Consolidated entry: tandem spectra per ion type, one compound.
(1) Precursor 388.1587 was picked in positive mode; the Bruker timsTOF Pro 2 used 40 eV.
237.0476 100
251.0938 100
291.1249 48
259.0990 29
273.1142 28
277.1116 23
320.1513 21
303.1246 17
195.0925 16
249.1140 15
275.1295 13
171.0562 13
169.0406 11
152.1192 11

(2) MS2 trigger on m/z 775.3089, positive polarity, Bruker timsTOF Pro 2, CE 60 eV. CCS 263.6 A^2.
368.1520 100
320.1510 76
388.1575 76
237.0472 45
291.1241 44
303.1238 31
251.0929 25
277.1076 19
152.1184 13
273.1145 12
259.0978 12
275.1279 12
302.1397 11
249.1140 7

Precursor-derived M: 387.1514 from 388.1587 as [M+H]+, 387.1508 from 775.3089 as [2M+H]+.
{"formula": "C19H19F2N5O2", "fragments": "from the [2M+H]+ precursor, 388.1575 C19H20F2N5O2+, 368.1520 C19H19FN5O2+, 320.1510 C18H18N5O+, 291.1241 C17H15N4O+, 237.0472 C11H7F2N2O2+", "smiles": "Cn1cc(C2CCN(C(=O)c3c[nH]nc3-c3cccc(OC(F)F)c3)C2)cn1"}
